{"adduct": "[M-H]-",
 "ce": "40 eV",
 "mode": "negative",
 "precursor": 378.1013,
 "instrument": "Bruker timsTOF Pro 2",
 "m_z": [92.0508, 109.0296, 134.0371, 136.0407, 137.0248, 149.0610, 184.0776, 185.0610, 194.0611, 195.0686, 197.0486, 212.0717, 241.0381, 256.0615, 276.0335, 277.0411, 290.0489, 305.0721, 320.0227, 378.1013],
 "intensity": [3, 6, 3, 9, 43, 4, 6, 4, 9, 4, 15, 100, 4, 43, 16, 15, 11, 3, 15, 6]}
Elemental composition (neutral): C18H21NO6S
Assigned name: 3-(2,5-diethoxy-4-methylbenzenesulfonamido)benzoic acid
Annotation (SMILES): CCOc1cc(S(=O)(=O)Nc2cccc(C(=O)O)c2)c(OCC)cc1C
